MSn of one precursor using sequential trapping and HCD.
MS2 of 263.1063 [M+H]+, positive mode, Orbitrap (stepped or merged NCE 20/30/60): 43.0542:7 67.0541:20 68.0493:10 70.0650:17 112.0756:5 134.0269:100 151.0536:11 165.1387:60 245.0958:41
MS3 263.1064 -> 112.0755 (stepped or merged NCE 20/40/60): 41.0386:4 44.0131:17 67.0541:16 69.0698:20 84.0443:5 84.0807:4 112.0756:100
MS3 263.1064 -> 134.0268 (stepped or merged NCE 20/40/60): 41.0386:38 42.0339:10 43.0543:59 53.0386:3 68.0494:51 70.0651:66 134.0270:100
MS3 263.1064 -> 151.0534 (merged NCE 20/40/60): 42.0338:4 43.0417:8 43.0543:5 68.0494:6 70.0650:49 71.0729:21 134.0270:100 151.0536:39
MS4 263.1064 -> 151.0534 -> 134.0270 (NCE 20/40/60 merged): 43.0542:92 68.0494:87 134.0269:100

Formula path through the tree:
C10H19N2O4S+ -(C4H9NO3S)-> C6H10NO+
C10H19N2O4S+ -(C6H11NO2)-> C4H8NO2S+
C10H19N2O4S+ -(C6H8O2)-> C4H11N2O2S+ -(H3N)-> C4H8NO2S+
1. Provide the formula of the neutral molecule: C10H18N2O4S
2. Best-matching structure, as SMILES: O=C(O)C1CCC(NS(=O)(=O)N2CCCC2)C1
